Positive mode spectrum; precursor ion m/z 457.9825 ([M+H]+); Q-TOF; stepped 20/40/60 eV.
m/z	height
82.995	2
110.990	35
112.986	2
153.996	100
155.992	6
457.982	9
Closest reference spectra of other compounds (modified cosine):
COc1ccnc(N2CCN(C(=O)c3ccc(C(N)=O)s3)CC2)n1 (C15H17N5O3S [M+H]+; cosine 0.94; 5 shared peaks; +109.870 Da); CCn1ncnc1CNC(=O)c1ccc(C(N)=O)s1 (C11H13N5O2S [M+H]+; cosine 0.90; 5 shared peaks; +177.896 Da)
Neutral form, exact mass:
456.9766
What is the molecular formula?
C16H16BrN3O4S2
Exercise: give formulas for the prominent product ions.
153.996 C6H4NO2S+; 110.990 C5H3OS+
Compute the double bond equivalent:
10
Substructures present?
amide, sulfonamide, benzene ring, piperazine, thiophene, aryl bromide
Annotation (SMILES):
NC(=O)c1ccc(C(=O)N2CCN(S(=O)(=O)c3cccc(Br)c3)CC2)s1
